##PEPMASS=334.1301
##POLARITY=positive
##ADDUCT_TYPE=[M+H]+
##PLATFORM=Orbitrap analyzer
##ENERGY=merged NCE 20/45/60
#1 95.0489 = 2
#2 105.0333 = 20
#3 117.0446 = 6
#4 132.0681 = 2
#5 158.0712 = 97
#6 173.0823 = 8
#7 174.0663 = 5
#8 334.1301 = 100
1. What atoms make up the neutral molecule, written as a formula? C18H15N5O2
2. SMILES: c1cccc(C(=O)NCc2nc(-c3ccc4c(c3)ncn4C)no2)c1
3. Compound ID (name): N-{[3-(1-METHYL-1H-1,3-BENZODIAZOL-5-YL)-1,2,4-OXADIAZOL-5-YL]METHYL}BENZAMIDE
